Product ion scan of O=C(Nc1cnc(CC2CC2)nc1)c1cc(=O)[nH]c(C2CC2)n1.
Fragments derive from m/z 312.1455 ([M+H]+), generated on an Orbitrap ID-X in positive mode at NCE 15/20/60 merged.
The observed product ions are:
strong (>30%): 176.082 312.146
medium (5-30%): 68.050 70.029 135.043 137.071 148.051 152.046
